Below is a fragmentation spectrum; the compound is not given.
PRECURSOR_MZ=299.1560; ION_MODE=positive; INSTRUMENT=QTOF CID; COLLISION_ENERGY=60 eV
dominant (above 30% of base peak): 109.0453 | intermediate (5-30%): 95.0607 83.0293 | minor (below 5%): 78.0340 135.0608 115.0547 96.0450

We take [M+H]+, so the intact neutral weighs 299.1560 - 1.0073 = 298.1487 Da.
Formula: C18H19FN2O, +2.0 ppm, RDBE 10 (one of 27 candidates at 10 ppm).
The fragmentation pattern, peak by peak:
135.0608 C9H8F+, loss of C9H12N2O
109.0453 C7H6F+, loss of C11H14N2O; fluorobenzyl
95.0607 C5H7N2+, loss of C13H13FO
78.0340 C5H4N+, loss of C13H16FNO
Cleavage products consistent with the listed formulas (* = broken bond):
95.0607 *Nc1ccncc1
78.0340 *c1ccncc1
These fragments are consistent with 1-(4-fluorophenyl)-N-(pyridin-4-yl)cyclohexane-1-carboxamide, C18H19FN2O (O=C(Nc1ccncc1)C1(c2ccc(F)cc2)CCCCC1).
